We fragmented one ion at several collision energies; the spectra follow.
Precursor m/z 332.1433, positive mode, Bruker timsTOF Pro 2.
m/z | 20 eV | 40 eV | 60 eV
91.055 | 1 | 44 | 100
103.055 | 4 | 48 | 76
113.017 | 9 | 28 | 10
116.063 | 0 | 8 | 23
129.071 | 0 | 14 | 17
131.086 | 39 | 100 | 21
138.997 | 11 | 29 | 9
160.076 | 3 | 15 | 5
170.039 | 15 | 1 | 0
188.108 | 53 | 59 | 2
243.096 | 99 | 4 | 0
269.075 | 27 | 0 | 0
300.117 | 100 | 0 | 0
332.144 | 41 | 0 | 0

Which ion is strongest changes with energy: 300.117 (C16H18N3OS+) at the low end, 91.055 (C7H7+) at the high end.
Question: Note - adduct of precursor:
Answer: [M+H]+
Question: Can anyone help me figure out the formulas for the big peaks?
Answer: 300.117 C16H18N3OS+; 269.075 C15H13N2OS+; 188.108 C12H14NO+; 170.039 C6H8N3OS+; 160.076 C10H10NO+; 138.997 C5H3N2OS+; 131.086 C10H11+; 129.071 C10H9+
Question: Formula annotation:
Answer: C17H21N3O2S
Question: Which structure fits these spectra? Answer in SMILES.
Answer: O=C(Nc1nc(COC)cs1)N(C)CC1(c2ccccc2)CC1
